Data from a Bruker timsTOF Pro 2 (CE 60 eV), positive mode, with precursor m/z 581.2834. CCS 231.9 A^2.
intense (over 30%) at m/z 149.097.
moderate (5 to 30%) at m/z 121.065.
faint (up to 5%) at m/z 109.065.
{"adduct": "[2M+H]+", "formula": "C14H18N4O3", "fragments": "149.097 C10H13O+", "smiles": "c1(=O)[nH]nc(CNC(=O)C(C)(C)c2ccc(OC)cc2)[nH]1"}
